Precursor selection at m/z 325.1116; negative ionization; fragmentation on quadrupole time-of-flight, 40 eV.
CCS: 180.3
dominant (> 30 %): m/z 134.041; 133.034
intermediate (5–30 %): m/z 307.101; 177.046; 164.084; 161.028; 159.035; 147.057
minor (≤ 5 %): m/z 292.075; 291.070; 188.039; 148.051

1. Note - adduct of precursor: [M-H]-
2. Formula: C17H15FN4O2
3. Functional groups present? amide, benzene ring, indole, pyrimidine, aryl fluoride
4. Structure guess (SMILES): Cn1cnc2c(c1=O)CCN(C(=O)c1cc3c(F)cccc3[nH]1)C2
